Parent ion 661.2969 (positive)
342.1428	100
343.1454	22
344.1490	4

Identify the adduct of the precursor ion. [2M+Na]+. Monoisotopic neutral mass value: 319.1532. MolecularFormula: C16H21N3O4. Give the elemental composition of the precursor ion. C32H42N6NaO8+. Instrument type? Bruker timsTOF Pro 2. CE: 20/40/60 eV combined. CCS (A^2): 244.5.
